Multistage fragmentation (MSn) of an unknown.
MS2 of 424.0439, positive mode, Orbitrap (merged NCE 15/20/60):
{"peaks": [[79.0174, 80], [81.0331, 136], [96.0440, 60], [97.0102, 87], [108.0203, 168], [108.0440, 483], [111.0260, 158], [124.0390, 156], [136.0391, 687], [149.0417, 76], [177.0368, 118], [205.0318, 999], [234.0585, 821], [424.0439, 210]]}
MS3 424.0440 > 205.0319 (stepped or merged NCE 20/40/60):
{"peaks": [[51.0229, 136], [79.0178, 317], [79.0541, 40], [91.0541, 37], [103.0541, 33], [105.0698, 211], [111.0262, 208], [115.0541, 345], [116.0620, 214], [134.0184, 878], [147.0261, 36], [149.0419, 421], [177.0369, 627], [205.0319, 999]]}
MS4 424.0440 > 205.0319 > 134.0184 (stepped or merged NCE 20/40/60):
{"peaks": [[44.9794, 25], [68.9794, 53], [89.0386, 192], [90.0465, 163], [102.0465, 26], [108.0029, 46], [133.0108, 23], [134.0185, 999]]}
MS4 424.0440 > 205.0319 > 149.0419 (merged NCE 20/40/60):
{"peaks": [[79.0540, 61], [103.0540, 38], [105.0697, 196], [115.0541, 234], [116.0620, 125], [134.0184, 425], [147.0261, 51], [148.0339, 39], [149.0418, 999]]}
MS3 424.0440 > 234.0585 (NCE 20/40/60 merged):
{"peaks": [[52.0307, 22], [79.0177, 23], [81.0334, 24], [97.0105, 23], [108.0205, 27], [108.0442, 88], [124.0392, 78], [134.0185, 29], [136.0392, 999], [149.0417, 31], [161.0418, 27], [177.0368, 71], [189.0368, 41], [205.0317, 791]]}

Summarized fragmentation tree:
C19H19ClNO4S2+ -(C8H10ClNO2S)-> C11H9O2S+ -(C3H3O2)-> C8H6S+
C19H19ClNO4S2+ -(C8H10ClNO2S)-> C11H9O2S+ -(C2O2)-> C9H9S+
C19H19ClNO4S2+ -(C7H7ClO2S)-> C12H12NO2S+
adduct	[M+H]+
formula	C19H18ClNO4S2
smiles	O=C(NCCc1cccs1)c1ccc(CS(=O)(=O)Cc2ccccc2Cl)o1
